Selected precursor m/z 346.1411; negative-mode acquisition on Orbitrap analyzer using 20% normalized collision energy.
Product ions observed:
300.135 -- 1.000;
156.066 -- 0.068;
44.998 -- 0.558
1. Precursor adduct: [M+HCOO]-
2. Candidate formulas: C16H19N3O3 (+0.8 ppm), C14H21F2N3S (+1.6 ppm), C13H23ClF3NO (+2.9 ppm), C14H24NO4P (-4.6 ppm); 15 CHNOPSFCl formulas within 5 ppm
3. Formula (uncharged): C16H19N3O3
4. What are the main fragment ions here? 300.135 C16H18N3O3-; 156.066 C7H10NO3-
5. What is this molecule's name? N-{2-hydroxy-2-[4-(1H-pyrazol-1-yl)phenyl]ethyl}oxolane-3-carboxamide
6. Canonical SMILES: O=C(NCC(O)c1ccc(-n2cccn2)cc1)C1CCOC1
